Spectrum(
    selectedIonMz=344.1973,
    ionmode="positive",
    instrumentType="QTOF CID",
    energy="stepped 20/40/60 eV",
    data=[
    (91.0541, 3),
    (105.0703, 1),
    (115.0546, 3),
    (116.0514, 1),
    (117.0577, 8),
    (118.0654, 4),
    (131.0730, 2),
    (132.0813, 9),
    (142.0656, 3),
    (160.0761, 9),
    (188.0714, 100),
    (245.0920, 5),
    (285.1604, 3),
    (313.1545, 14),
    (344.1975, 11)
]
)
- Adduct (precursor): [M+H]+
- Top-ranked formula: C19H25N3O3
- State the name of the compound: N-methyl-2-[1-(1-methyl-2-oxo-1,2,3,4-tetrahydroquinolin-6-yl)-N-(3-methylbut-3-en-1-yl)formamido]acetamide
- Give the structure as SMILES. C=C(C)CCN(CC(=O)NC)C(=O)c1ccc2c(c1)CCC(=O)N2C
